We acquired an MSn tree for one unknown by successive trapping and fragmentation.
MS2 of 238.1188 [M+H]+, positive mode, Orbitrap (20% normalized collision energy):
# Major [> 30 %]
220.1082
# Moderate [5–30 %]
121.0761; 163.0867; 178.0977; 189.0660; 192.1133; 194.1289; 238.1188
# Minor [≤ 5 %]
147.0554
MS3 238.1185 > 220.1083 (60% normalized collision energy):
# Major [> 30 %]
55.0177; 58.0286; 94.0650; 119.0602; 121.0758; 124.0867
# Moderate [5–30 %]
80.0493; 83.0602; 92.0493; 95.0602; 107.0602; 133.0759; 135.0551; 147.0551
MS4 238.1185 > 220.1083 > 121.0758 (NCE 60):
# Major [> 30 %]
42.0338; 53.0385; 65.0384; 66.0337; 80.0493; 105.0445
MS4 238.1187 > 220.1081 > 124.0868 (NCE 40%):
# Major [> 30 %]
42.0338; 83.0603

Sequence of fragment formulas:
C11H16N3O3+ -(H2O)-> C11H14N3O2+ -(C4H5NO2)-> C7H9N2+
C11H16N3O3+ -(H2O)-> C11H14N3O2+ -(C5H4O2)-> C6H10N3+
formula	C11H15N3O3
smiles	CN1C(=O)CCC(C(=O)O)C1c1cnn(C)c1
name	1-methyl-2-(1-methyl-1H-pyrazol-4-yl)-6-oxopiperidine-3-carboxylic acid
